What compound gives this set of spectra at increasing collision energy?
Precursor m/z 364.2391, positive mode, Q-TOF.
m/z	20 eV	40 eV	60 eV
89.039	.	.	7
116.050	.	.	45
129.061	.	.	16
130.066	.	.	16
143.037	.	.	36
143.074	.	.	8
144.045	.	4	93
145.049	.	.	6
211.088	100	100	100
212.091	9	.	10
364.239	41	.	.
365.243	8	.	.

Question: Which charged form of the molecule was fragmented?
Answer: [M+H]+
Question: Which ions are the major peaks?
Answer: 211.088 C13H11N2O+, 144.045 C9H6NO+, 143.037 C9H5NO+, 130.066 C9H8N+, 116.050 C8H6N+
Question: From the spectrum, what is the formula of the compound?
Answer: C23H29N3O
Question: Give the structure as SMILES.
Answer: N#CCCCn1cc(C(=O)N(CC2CCCCC2)C2CC2)c2ccccc21
